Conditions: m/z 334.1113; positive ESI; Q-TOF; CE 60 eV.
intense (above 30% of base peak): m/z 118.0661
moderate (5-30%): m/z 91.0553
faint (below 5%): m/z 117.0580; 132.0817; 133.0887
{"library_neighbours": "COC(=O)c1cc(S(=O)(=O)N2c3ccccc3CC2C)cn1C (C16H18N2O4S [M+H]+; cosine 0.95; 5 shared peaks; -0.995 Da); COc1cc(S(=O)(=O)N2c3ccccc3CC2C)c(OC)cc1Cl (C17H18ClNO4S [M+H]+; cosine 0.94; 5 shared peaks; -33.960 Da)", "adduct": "[M+H]+", "neutral_mass": "333.1035", "formula": "C17H19NO4S", "smiles": "COc1ccc(S(=O)(=O)N2c3ccccc3CC2C)c(OC)c1"}
